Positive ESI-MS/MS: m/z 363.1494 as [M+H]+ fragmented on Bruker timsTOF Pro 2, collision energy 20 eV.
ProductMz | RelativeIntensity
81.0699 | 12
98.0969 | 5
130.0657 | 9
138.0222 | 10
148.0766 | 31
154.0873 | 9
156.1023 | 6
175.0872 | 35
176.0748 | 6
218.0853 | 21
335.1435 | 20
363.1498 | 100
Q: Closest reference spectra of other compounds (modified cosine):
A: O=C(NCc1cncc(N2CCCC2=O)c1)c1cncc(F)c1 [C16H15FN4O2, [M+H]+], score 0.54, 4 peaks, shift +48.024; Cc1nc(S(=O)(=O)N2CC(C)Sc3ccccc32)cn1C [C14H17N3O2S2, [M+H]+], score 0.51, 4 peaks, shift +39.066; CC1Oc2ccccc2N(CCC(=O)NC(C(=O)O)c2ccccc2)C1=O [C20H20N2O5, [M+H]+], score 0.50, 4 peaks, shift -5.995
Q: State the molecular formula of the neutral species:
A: C17H22N4O3S
Q: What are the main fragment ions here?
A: 218.0853 C9H16NO3S+, 176.0748 C7H14NO2S+, 98.0969 C6H12N+, 81.0699 C6H9+
Q: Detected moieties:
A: amide, sulfone, benzene ring
Q: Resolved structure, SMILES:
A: CS(=O)(=O)C1CCCCC1NC(=O)Cn1cc(-c2ccccc2)nn1
